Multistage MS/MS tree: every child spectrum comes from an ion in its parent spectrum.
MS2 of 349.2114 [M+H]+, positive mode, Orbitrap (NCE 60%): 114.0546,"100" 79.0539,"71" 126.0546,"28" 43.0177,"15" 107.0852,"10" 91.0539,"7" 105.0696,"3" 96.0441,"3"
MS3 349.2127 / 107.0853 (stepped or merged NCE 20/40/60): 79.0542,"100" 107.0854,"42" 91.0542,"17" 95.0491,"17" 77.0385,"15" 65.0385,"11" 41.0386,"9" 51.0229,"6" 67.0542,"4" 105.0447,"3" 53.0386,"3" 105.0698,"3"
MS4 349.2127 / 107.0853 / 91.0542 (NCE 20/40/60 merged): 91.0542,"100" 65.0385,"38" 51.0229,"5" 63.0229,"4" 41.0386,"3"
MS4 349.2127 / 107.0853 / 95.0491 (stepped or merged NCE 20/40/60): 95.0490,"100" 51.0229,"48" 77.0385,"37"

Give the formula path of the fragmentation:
C19H29N2O4+, minus C11H18N2O4 gives C8H11+, minus CH4 gives C7H7+
1. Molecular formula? C19H28N2O4
2. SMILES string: Cc1cc(COCC(=O)N2CC(C)(C)OC3(CC4CCC3C4)C2)no1
